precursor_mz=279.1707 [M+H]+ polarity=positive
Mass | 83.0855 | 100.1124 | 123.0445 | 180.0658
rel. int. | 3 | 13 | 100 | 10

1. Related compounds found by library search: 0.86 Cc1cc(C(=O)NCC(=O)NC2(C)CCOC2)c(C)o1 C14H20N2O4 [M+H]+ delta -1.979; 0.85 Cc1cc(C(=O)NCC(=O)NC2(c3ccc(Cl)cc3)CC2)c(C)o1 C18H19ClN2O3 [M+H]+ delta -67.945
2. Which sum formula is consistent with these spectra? C15H22N2O3
3. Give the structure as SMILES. Cc1coc(C)c1C(=O)NCC(=O)NC1CCCCC1
4. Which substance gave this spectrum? N-cyclohexyl-2-[(2,4-dimethylfuran-3-yl)formamido]acetamide
5. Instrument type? Bruker timsTOF Pro 2
6. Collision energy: 20/40/60 eV combined
7. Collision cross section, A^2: 240.7
